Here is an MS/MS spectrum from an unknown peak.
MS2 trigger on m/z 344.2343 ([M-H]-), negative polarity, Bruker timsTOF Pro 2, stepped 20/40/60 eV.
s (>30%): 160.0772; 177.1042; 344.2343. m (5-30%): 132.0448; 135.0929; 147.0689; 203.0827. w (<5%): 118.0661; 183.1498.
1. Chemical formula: C20H31N3O2
2. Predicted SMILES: CC(=O)Nc1ccc(CCNC(=O)NC2CCC(C)(C)CC2C)cc1
3. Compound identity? N-[4-(2-{[(2,4,4-trimethylcyclohexyl)carbamoyl]amino}ethyl)phenyl]acetamide
